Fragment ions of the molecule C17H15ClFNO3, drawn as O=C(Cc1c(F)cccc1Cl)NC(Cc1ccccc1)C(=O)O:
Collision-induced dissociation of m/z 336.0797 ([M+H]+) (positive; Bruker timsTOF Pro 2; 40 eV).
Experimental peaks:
Peak	Ion m/z	Relative
1	166.0871	2
2	143.0067	53
3	120.0816	100
4	107.0500	2
5	103.0551	9
CCS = 167.1
